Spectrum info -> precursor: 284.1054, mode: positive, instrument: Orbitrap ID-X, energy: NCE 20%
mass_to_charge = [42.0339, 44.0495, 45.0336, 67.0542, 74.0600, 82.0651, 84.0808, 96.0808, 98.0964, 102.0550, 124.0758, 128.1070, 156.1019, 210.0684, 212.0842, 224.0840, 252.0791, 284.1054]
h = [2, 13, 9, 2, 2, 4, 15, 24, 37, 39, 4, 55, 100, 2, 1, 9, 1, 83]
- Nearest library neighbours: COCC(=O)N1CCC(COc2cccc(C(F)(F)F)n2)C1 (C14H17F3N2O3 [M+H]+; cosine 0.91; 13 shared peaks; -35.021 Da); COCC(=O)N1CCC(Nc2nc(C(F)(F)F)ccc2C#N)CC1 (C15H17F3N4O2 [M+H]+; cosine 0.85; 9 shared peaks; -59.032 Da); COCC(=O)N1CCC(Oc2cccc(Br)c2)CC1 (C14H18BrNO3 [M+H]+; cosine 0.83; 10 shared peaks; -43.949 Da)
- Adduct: [M+H]+
- Formula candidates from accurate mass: C15H13F4N (-1.0 ppm), C10H19FNO5P (-1.3 ppm), C11H19ClFNO4 (-1.9 ppm), C14H18ClNO3 (+2.1 ppm), C10H11F2N7O (-4.2 ppm); 13 CHNOPSFCl formulas within 5 ppm
- From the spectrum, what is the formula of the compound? C14H18ClNO3
- Assign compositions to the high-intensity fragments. 156.1019 C8H14NO2+; 128.1070 C7H14NO+; 102.0550 C4H8NO2+; 98.0964 C6H12N+; 96.0808 C6H10N+
- Peaks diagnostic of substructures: 84.0808 = tetrahydropyridinium (piperidine type)
- Can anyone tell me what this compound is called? 1-[4-(2-chlorophenoxy)piperidin-1-yl]-2-methoxyethan-1-one
- Predicted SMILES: COCC(=O)N1CCC(Oc2ccccc2Cl)CC1
